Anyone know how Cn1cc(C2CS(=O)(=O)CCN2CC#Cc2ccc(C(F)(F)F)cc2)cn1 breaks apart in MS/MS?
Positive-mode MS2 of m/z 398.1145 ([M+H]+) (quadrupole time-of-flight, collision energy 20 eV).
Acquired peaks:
high at m/z 228.0810	398.1155.
mid at m/z 183.0424.
low at m/z 95.0612	109.0767	120.0119	226.0845	291.1114	316.0615	378.1095.
